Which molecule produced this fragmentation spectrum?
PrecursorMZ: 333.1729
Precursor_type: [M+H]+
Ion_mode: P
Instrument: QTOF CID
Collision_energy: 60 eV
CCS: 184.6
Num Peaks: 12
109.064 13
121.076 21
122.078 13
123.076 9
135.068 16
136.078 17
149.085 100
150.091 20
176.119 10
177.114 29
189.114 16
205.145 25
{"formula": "C17H21FN4O2", "name": "1-(3-fluorophenoxy)-3-{[6-(pyrrolidin-1-yl)pyrimidin-4-yl]amino}propan-2-ol", "smiles": "OC(CNc1cc(N2CCCC2)ncn1)COc1cccc(F)c1"}
